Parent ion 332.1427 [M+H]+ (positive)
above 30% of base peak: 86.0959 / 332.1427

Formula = C17H21N3O2S
Fragments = 86.0959 C5H12N+
Smiles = CCN(CC)CC(=O)N1N=C(c2cccs2)CC1c1ccco1
Instrument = Orbitrap ID-X
Collision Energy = NCE 20%
